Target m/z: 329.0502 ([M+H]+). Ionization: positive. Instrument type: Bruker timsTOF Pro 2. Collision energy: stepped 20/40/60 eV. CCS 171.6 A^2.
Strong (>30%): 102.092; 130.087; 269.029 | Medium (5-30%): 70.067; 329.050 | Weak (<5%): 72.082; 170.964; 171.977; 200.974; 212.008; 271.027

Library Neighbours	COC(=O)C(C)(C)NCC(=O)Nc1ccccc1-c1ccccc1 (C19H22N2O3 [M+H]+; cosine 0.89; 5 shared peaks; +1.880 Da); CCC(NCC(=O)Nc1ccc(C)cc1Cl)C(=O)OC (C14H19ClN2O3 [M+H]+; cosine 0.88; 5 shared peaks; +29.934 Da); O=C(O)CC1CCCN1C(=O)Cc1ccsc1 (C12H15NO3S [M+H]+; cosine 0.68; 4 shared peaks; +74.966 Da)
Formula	C13H17BrN2O3
Smiles	O(C)C(=O)C(CC)NCC(=O)Nc1ccc(Br)cc1
